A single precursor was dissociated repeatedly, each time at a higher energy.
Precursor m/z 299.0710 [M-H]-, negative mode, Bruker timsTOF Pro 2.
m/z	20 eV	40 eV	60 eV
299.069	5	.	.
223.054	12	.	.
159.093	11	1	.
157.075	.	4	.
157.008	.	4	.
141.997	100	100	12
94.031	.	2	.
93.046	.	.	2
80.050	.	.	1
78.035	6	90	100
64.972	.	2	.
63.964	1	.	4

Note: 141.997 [C5H4NO2S-] is the top peak at low CE, replaced by 78.035 [C5H4N-] once the energy is high.
fragments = 223.054 C10H11N2O2S-, 141.997 C5H4NO2S-, 78.035 C5H4N-
formula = C12H16N2O5S
smiles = COCC1(C(=O)O)CCCN1S(=O)(=O)c1cccnc1
name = 2-(methoxymethyl)-1-(pyridine-3-sulfonyl)pyrrolidine-2-carboxylic acid
